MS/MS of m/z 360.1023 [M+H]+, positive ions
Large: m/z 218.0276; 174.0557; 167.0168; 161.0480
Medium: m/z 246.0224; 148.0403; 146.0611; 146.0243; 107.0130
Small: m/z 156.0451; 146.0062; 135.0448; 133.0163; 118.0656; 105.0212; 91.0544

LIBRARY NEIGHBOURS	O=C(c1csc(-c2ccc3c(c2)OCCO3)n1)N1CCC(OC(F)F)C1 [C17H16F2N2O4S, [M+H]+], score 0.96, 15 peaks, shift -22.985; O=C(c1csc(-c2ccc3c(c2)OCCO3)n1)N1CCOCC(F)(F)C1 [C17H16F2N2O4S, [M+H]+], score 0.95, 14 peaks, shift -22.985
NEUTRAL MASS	359.0940
CANDIDATE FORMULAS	C13H20ClF2NO6 (+0.8 ppm), C10H17N9O2S2 (+1.0 ppm), C17H17N3O4S (+2.9 ppm); 104 CHNOPSFCl formulas within 10 ppm
FORMULA	C17H17N3O4S
FRAGMENTS	246.0224 C12H8NO3S+, 218.0276 C11H8NO2S+, 146.0062 C8H4NS+, 135.0448 C8H7O2+, 107.0130 C6H3O2+
SMILES	CNC(=O)C1CN(C(=O)c2csc(-c3ccc4c(c3)OCCO4)n2)C1
INSTRUMENT	Bruker timsTOF Pro 2
COLLISION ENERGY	60 eV
CCS	185.3
